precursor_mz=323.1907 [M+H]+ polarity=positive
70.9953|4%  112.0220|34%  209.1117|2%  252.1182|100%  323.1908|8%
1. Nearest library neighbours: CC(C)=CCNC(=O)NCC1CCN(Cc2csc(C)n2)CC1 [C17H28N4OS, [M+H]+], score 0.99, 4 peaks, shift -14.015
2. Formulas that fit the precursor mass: C16H32ClO2P (+1.8 ppm), C16H26N4OS (+2.1 ppm), C15H30O5S (+6.3 ppm), C13H22N8O2 (-9.8 ppm); 23 CHNOPSFCl formulas within 10 ppm
3. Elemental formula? C16H26N4OS
4. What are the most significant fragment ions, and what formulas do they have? 252.1182 C12H18N3OS+; 112.0220 C5H6NS+
5. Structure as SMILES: C=C(C)CNC(=O)NCC1CCN(Cc2csc(C)n2)CC1
6. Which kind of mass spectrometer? Bruker timsTOF Pro 2
7. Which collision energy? stepped 20/40/60 eV
8. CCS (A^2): 179.0
